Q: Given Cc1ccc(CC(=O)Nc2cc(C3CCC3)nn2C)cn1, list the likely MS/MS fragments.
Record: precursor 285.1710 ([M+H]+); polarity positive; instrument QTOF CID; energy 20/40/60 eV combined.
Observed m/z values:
strong (>30%): 124.0874 [C6H10N3+] 285.1715 [C16H21N4O+]
medium (5-30%): 106.0654 [C7H8N+] 107.0730 [C7H9N+] 134.0605 [C8H8NO+] 150.0668 [C7H8N3O+] 152.1188 [C8H14N3+] 257.1404 [C14H17N4O+]
